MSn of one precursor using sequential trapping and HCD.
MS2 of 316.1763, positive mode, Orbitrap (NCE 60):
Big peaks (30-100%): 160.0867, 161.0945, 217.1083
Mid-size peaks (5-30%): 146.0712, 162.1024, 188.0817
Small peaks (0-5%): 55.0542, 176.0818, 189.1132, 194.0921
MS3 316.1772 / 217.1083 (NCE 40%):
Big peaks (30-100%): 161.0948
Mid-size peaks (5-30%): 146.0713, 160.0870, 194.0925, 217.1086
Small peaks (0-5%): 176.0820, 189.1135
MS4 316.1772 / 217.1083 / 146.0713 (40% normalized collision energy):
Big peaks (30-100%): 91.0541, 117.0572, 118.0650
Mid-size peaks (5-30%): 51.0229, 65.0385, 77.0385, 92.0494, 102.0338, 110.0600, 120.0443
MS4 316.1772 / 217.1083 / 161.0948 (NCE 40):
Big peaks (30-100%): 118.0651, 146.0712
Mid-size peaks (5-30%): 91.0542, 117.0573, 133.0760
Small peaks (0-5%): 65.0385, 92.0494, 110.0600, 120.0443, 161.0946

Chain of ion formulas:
C16H22N5O2+, minus C5H9NO gives C11H13N4O+, minus C3H5NO gives C8H8N3+
C16H22N5O2+, minus C5H9NO gives C11H13N4O+, minus C2H2NO gives C9H11N3+
{"adduct": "[M+H]+", "formula": "C16H21N5O2", "smiles": "Cc1cc(C(=O)N2CC(=O)NCC2(C)C)c2c(C)nn(C)c2n1"}
